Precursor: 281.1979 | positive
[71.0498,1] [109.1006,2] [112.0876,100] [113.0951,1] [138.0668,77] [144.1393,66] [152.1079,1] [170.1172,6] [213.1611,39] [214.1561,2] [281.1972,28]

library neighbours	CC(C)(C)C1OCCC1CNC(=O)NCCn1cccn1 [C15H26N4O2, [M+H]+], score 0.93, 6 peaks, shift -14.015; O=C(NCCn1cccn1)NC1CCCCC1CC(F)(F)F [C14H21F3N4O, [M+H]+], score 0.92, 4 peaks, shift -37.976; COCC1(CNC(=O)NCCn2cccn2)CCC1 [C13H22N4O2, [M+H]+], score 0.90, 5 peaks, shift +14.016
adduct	[M+H]+
formula	C14H24N4O2
precursor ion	C14H25N4O2+
fragments	213.1611 C11H21N2O2+; 170.1172 C9H16NO2+; 144.1393 C8H18NO+; 138.0668 C6H8N3O+; 112.0876 C5H10N3+
smiles	CC(C)C1OCCC1CNC(=O)NCCn1cccn1
instrument	Bruker timsTOF Pro 2
collision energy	20 eV
ccs	166.8
